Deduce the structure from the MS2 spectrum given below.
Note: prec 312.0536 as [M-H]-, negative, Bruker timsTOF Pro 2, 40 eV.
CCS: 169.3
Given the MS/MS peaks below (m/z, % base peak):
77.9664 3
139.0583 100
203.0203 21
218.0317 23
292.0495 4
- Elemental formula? C11H17F2NO3S2
- Report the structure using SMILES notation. CC(C)(C)c1ccc(S(=O)(=O)NCC(F)(F)CO)s1
